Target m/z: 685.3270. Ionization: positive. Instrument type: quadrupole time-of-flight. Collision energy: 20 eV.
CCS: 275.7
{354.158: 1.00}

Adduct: [2M+Na]+
Formula: C21H21N3O
